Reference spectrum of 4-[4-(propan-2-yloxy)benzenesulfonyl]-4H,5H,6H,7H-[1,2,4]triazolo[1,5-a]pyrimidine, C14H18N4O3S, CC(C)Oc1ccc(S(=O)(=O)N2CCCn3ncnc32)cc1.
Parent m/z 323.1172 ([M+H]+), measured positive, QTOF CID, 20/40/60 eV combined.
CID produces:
**DOMINANT (> 30 %)** 323.1180 [C14H19N4O3S+], 123.0674 [C5H7N4+], 124.0748
**INTERMEDIATE (5–30 %)** 281.0710 [C11H13N4O3S+]
**MINOR (≤ 5 %)** 109.0516 [C4H5N4+], 97.0638, 96.0562 [C4H6N3+], 156.9965 [C6H5O3S+], 93.0340 [C6H5O+], 82.0410 [C3H4N3+]
